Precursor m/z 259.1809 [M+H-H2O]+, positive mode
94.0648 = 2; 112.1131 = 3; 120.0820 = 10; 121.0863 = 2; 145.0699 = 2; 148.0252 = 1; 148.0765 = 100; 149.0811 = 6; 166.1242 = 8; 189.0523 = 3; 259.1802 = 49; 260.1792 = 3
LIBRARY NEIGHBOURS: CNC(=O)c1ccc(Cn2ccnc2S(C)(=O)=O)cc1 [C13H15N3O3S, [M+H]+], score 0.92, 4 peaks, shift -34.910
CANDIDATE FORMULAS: C16H24N2O2 (+1.5 ppm), C13H25FN2O3 (-2.7 ppm), C14H29O3P (-4.5 ppm), C11H25ClN6 (+4.6 ppm); 7 CHNOPSFCl formulas within 10 ppm
FORMULA: C16H24N2O2
PRECURSOR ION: C16H23N2O+
FRAGMENTS: 166.1242 C10H16NO+, 148.0765 C9H10NO+, 120.0820 C8H10N+
RDBE: 6
SMILES: CC(C)(O)C1CCCN1C(=O)CCCc1ccccn1
INSTRUMENT: Bruker timsTOF Pro 2
COLLISION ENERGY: 20 eV
CCS: 157.3
